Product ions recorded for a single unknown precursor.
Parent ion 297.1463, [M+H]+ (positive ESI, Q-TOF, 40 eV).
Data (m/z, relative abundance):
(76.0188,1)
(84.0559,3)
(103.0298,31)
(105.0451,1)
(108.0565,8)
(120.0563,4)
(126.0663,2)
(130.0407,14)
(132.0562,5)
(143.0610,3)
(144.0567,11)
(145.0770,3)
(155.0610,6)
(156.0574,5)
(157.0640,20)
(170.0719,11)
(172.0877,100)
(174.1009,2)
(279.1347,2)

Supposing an [M+H]+ ion, M works out to 297.1463 - 1.0073 = 296.1390 Da.
Accurate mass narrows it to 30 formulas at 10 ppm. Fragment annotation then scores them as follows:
C15H16N6O +1.6 ppm, 99%
C12H17FN6O2 -2.3 ppm, 92%
C13H21N4O2P -4.0 ppm, 90%
Fragment-based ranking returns C15H16N6O; error = +1.6 ppm, RDBE = 11.
Fragments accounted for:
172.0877 C10H10N3+, loss of C5H7N3O
170.0719 C10H8N3+, loss of C5H9N3O
155.0610 C10H7N2+, loss of C5H10N4O
144.0567 C8H6N3+, loss of C7H11N3O
130.0407 C7H4N3+, loss of C8H13N3O
108.0565 C5H6N3+, loss of C10H11N3O
103.0298 C6H3N2+, loss of C9H14N4O
Portions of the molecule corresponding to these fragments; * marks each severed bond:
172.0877 *C1CCN(c2ccc(C#N)cn2)C1
170.0719 *C1CCN(c2ccc(C#N)cn2)C1
103.0298 *c1ccc(C#N)cn1
Conclusion: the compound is CC(=O)Nc1ccn(C2CCN(c3ccc(C#N)cn3)C2)n1, formula C15H16N6O.
